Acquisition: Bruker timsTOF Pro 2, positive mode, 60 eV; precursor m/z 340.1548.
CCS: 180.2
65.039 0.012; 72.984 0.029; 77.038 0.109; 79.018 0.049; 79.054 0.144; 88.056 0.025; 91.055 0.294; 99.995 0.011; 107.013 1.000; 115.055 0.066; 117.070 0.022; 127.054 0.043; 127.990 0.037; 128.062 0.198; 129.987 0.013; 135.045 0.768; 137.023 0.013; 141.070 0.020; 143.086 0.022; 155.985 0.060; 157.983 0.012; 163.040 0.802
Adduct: [M+H]+
Formula: C20H21NO4
Fragments: 163.040 C9H7O3+, 135.045 C8H7O2+, 128.062 C10H8+, 115.055 C9H7+, 107.013 C6H3O2+, 91.055 C7H7+, 79.054 C6H7+, 77.038 C6H5+
Diagnostic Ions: 91.055 = benzyl/tropylium; 77.038 = phenyl
Groups: amide; alcohol; benzene ring; pyrrolidine
Smiles: O=C(c1ccc2c(c1)OCCO2)N1CC(O)C(Cc2ccccc2)C1
